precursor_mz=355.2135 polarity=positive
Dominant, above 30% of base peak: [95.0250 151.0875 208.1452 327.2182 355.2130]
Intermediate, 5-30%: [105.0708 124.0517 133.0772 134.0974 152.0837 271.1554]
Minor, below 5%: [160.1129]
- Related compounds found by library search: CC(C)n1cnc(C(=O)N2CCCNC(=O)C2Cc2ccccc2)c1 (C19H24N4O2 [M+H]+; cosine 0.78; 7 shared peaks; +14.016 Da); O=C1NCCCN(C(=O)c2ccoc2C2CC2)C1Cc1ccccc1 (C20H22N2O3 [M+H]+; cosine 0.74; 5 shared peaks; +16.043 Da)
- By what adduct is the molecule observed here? [M+H]+
- Candidate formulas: C17H35FO2S2 (-0.1 ppm), C20H26N4O2 (+1.8 ppm), C19H31ClN2O2 (-3.3 ppm); 41 CHNOPSFCl formulas within 10 ppm
- Which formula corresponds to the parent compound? C20H26N4O2
- Key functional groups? amide; lactam; benzene ring; pyrazole
- Write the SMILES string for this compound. CC(C)Cn1nccc1C(=O)N1CCCNC(=O)C1Cc1ccccc1
- Which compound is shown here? 3-benzyl-4-[1-(2-methylpropyl)-1H-pyrazole-5-carbonyl]-1,4-diazepan-2-one
- Instrument: Bruker timsTOF Pro 2
- Collision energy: 20/40/60 eV combined
- Collision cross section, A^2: 181.2
